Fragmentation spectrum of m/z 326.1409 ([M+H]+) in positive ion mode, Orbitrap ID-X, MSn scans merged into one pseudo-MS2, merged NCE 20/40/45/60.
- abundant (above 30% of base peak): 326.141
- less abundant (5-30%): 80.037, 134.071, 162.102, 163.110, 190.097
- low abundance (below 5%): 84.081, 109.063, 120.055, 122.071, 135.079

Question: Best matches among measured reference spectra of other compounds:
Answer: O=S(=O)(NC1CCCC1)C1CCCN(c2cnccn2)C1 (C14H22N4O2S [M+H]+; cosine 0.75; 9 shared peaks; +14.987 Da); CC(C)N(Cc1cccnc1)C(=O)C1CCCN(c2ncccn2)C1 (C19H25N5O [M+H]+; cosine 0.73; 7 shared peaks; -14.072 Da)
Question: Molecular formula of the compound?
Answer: C17H16FN5O
Question: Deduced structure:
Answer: Fc1ccccc1-c1noc(-c2cncnc2N2CCCCC2)n1
